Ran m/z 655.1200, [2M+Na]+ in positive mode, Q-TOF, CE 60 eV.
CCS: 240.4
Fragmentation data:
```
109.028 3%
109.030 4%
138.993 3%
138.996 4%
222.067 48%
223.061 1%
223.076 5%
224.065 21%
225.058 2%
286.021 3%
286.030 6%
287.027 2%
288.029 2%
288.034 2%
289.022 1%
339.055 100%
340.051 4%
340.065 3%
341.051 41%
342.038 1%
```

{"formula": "C13H17ClN2O3S", "smiles": "c1c(Cl)cccc1C(=O)N1CCCC1CS(=O)(=O)NC"}
